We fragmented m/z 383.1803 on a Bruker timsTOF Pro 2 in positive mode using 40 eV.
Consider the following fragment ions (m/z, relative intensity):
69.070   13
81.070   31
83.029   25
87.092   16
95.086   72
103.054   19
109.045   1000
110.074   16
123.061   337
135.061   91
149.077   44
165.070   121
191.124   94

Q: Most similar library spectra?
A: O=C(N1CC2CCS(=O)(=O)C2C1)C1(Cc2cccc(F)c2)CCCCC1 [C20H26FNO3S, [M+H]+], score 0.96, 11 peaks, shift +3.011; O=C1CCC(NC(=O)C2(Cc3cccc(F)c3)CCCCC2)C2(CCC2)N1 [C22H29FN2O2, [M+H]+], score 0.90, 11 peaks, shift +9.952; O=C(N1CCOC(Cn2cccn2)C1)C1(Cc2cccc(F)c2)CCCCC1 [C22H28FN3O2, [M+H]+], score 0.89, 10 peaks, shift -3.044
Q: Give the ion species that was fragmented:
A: [M+H]+
Q: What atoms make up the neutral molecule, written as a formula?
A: C19H27FN2O3S
Q: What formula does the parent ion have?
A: C19H28FN2O3S+
Q: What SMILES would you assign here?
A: CS(=O)(=O)NC1CCN(C(=O)C2(Cc3cccc(F)c3)CCCCC2)C1
